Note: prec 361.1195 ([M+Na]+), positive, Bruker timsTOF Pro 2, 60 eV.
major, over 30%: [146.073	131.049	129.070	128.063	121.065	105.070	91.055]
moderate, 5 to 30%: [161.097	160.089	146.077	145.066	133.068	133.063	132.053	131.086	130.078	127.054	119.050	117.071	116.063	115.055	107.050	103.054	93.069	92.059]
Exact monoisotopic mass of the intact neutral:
338.1300
Parent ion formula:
C16H22N2NaO4S+
Identify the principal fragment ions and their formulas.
146.073 C10H10O+; 121.065 C8H9O+; 91.055 C7H7+
How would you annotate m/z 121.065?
C8H9O+
What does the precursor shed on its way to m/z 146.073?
C6H12N2NaO3S
Elemental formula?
C16H22N2O4S
Substructures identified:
amide, methoxy, sulfonamide, benzene ring
Which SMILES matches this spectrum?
COc1ccc(C(NC(=O)CN2CCCS2(=O)=O)C2CC2)cc1
